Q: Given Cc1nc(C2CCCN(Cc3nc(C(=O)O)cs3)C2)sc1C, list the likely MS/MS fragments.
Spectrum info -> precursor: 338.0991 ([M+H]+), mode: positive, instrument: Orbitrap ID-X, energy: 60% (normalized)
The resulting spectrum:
140.0525 100 C7H10NS+
209.1106 16 C11H17N2S+
166.0682 11 C9H12NS+
96.0804 10 C6H10N+
126.0368 5 C6H8NS+
87.0259 3
82.0648 3 C5H8N+
70.0648 2 C4H8N+
